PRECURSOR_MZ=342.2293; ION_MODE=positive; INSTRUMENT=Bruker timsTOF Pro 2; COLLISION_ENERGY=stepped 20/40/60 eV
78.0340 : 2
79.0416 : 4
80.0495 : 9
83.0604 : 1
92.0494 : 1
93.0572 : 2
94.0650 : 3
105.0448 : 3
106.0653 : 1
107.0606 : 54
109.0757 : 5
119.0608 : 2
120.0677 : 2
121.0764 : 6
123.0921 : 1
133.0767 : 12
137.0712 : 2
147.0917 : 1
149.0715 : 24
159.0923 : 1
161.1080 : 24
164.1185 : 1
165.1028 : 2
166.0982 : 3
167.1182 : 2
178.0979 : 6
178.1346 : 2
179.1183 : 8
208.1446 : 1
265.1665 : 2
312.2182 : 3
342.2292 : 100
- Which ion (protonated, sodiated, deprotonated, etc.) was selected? [M+H]+
- Neutral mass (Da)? 341.2216
- Top-ranked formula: C19H27N5O
- Product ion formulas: 179.1183 C10H15N2O+; 178.0979 C9H12N3O+; 161.1080 C10H13N2+; 149.0715 C8H9N2O+; 133.0767 C8H9N2+; 121.0764 C7H9N2+; 107.0606 C6H7N2+; 80.0495 C5H6N+
- Translate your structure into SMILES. n1c(C)c(C2OCCC2NC2CCN(c3ccncc3)CC2)cn1C
